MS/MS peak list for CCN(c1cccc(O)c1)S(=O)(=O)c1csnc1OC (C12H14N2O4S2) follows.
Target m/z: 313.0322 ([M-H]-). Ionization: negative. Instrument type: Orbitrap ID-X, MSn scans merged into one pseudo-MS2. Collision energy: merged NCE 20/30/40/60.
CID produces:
5–30 % | 57.9756 [CNS-],134.0611 [C8H8NO-],188.0050,281.0060 [C11H9N2O3S2-]
> 30 % | 50.0034,56.9803,81.9757 [C3NS-],83.9911 [C3H2NS-],114.0018 [C4H4NOS-],177.9636 [C4H4NO3S2-],217.0440,313.0326 [C12H13N2O4S2-]
